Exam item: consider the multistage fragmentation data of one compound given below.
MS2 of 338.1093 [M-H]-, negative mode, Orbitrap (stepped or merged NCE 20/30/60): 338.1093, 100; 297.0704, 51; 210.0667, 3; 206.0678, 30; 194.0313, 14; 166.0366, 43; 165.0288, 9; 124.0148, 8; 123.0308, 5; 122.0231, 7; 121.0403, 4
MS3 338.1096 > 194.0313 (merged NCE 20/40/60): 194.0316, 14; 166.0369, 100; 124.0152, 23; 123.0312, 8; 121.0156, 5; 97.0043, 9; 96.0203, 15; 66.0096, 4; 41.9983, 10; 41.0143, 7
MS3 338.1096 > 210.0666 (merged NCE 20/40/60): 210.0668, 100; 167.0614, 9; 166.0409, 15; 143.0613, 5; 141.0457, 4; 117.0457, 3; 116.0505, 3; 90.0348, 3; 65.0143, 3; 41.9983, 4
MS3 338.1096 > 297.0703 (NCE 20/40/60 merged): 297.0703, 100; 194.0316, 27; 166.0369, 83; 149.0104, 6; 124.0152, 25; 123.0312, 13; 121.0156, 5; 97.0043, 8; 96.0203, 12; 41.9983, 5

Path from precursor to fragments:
C13H16N5O6- -(C7H12O3)-> C6H4N5O3-
C13H16N5O6- -(C3H5)-> C10H11N5O6-
Formula: C13H17N5O6
Class: Nucleosides, nucleotides, and analogues > Purine nucleosides
Smiles: C=CCn1c(=O)n(C2OC(CO)C(O)C2O)c2[nH]c(N)nc(=O)c21
